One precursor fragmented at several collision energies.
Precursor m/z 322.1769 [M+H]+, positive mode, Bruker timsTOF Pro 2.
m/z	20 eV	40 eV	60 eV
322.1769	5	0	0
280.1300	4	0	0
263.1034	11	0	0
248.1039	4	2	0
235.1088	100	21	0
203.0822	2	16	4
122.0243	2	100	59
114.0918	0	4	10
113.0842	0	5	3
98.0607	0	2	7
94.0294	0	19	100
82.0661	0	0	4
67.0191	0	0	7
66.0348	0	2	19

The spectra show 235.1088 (C12H15N2O3+) as the strongest signal at low energy, with 94.0294 (C5H4NO+) taking its place at high energy.
Question: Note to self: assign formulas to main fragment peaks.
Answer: 263.1034 C13H15N2O4+, 235.1088 C12H15N2O3+, 203.0822 C11H11N2O2+, 122.0243 C6H4NO2+, 94.0294 C5H4NO+, 66.0348 C4H4N+
Question: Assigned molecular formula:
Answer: C16H23N3O4
Question: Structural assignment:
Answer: COCC1(C(N)=O)CCCN1C(=O)c1ccnc(OC(C)C)c1
Question: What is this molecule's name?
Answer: 2-(methoxymethyl)-1-[2-(propan-2-yloxy)pyridine-4-carbonyl]pyrrolidine-2-carboxamide
